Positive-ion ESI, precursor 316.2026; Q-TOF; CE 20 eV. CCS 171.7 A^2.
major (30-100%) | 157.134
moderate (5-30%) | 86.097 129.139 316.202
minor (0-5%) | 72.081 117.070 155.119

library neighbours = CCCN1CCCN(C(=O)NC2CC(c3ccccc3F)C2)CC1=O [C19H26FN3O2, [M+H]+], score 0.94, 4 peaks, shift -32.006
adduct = [M+H]+
formula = C18H25N3O2
smiles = N1(C(=O)NCC2Cc3ccccc32)CCCN(CCC)C(=O)C1
